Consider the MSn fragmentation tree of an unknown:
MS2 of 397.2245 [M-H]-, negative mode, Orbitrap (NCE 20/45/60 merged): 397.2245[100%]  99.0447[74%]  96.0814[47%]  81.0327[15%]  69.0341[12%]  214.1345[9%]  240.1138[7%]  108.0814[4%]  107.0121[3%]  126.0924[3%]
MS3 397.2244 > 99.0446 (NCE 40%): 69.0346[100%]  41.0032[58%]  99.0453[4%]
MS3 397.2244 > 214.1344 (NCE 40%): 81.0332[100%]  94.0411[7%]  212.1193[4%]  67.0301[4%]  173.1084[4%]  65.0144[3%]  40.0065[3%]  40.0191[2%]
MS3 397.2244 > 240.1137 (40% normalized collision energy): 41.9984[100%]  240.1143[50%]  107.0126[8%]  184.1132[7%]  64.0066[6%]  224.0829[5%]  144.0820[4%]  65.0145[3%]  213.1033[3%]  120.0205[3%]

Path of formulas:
C22H29N4O3- -(C17H22N4O)-> C5H7O2-
C22H29N4O3- -(C9H13NO3)-> C13H16N3-
C22H29N4O3- -(C8H15NO2)-> C14H14N3O-
1. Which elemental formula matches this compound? C22H30N4O3
2. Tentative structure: CC(C)c1ccc(Cn2nccc2NC(=O)N2CCOC3(CCCOC3)C2)cc1
